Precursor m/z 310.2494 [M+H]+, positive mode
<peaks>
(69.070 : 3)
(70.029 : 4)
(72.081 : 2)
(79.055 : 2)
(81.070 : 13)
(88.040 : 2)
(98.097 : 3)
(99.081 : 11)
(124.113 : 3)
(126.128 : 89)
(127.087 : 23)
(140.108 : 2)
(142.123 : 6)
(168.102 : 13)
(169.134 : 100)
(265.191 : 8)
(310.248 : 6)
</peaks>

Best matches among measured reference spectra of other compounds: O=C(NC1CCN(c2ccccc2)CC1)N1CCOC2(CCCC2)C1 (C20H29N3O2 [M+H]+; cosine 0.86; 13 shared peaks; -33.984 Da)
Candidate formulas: C17H31N3O2 (+1.6 ppm), C14H32FN3O3 (-2.1 ppm), C12H32ClN7 (+4.4 ppm), C10H28FN9O (+6.6 ppm), C15H30F3N3 (+9.5 ppm); 6 CHNOPSFCl formulas within 10 ppm
What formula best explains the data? C17H31N3O2
What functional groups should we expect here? tertiary amine, urea, piperidine, morpholine
Structure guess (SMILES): CCN1CCC(NC(=O)N2CCOC3(CCCC3)C2)CC1C
Which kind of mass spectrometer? Bruker timsTOF Pro 2
CE: 40 eV
CCS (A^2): 177.7
